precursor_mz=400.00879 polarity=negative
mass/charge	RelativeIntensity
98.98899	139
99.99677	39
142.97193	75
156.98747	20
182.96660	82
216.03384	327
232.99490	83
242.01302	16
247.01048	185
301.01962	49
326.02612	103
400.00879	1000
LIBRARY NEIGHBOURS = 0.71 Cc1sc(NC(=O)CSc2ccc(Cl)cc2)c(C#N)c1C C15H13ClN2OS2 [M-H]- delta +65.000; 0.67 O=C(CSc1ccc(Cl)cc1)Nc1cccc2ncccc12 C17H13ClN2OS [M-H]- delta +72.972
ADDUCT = [M-H]-
FORMULA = C17H12ClN5OS2
RDBE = 14
SMILES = c1cc(SCC(=O)Nc2ccc(-c3nn4cnnc4s3)cc2)ccc1Cl
INSTRUMENT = Orbitrap ID-X
COLLISION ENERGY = NCE 20%
